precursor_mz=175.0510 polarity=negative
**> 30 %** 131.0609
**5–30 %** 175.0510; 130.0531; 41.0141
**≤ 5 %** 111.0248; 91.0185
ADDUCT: [M-H]-
CANDIDATE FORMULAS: C9H8N2O2 (-1.7 ppm), C4H9ClN6 (+3.1 ppm)
FORMULA: C9H8N2O2
NEUTRAL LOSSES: CO2 (carbon dioxide) to 131.0609
RDBE: 7
SMILES: Cc1ccc2[nH]nc(C(=O)O)c2c1
INSTRUMENT: Orbitrap ID-X
COLLISION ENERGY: NCE 15/20/60 merged
